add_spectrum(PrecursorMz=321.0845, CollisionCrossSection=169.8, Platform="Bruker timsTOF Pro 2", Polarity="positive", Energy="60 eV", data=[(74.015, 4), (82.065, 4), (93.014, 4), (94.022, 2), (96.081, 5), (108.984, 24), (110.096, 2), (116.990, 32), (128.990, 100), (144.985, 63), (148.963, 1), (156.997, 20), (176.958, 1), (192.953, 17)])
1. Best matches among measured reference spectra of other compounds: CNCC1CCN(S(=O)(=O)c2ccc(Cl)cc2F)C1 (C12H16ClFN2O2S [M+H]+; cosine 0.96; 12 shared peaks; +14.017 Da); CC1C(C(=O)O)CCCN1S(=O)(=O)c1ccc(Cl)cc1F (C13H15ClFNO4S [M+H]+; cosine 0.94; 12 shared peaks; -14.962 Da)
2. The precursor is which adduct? [M+H]+
3. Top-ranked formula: C13H18ClFN2O2S
4. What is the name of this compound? 1-[1-(4-chloro-2-fluorobenzenesulfonyl)piperidin-3-yl]ethan-1-amine
5. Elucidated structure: CC(N)C1CCCN(S(=O)(=O)c2ccc(Cl)cc2F)C1
